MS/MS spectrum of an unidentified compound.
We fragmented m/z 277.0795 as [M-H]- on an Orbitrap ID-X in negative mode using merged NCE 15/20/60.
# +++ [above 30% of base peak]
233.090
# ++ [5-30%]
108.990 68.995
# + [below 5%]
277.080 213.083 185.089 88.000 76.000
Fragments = 233.090 C10H12F3N2O-; 68.995 CF3-
Formula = C11H13F3N2O3
Rdbe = 5
Groups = carboxylic acid; aniline nitrogen; piperidine; trifluoromethyl
Smiles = C1CCN(c2nc(C(F)(F)F)c(C(=O)O)o2)CC1C
